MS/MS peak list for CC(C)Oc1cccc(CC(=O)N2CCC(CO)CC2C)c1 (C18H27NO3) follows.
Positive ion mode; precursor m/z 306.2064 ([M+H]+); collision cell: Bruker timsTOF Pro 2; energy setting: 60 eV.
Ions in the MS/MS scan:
77.040 [26]
79.056 [9]
93.071 [2]
95.086 [8]
107.050 [100]
112.113 [4]
130.123 [4]
CCS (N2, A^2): 181.8
